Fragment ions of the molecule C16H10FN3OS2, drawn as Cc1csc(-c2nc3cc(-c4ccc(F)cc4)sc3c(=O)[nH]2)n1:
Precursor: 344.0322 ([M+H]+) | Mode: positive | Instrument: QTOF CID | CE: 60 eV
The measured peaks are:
strong (>30%): 133.046 148.056 165.018
medium (5-30%): 125.017 173.051 190.013 220.023 245.019
Collision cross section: 177.1
